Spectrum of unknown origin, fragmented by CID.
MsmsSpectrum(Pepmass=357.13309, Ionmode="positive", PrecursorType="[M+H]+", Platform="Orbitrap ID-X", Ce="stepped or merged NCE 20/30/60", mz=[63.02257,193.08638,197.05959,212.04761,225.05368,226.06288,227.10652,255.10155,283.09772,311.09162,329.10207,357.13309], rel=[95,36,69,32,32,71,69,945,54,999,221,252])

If [M+H]+ is correct, the neutral compound is 357.13309 - 1.0073 = 356.1258 Da.
43 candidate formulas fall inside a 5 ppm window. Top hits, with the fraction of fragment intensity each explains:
C20H20O6 -0.5 ppm, 99%
C14H21N4O5P +2.4 ppm, 97%
C12H23F2N4O2PS +3.0 ppm, 99%
Tie-break: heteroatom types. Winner C20H20O6 (-0.5 ppm, RDBE 11); runner-up C12H23F2N4O2PS needs more element kinds.
Here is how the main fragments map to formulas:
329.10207 C18H17O6+, loss of ethylene (C2H4)
311.09162 C18H15O5+, loss of ethanol (C2H6O)
255.10155 C16H15O3+, loss of C4H6O3
226.06288 C14H10O3+, loss of C6H11O3
197.05959 C13H9O2+, loss of C7H12O4
Pieces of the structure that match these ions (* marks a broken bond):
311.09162 *C(=O)c1ccc(-c2coc3cc(OC)c(CCC)cc3c2=O)o1
255.10155 *c1ccc(-c2coc3cc(*)c(CCC)cc3c2=O)o1
Best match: CCCc1cc2c(=O)c(-c3ccc(C(=O)OCC)o3)coc2cc1OC [C20H20O6]
